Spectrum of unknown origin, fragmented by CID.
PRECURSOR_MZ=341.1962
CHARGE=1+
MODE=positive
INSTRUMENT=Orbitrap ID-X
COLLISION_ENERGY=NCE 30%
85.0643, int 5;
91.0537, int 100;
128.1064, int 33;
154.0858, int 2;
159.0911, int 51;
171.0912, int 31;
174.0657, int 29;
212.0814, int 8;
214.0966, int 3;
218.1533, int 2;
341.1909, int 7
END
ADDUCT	[M+H]+
NEUTRAL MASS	340.1899
PRECURSOR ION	C19H25N4O2+
FRAGMENTS	159.0911 C10H11N2+; 128.1064 C7H14NO+; 91.0537 C7H7+
FORMULA	C19H24N4O2
RDBE	10
SMILES	C12(CC1)COCCN(C(=O)NCc1cnn(Cc3ccccc3)c1)C2
NAME	N-[(1-benzyl-1H-pyrazol-4-yl)methyl]-5-oxa-8-azaspiro[2.6]nonane-8-carboxamide
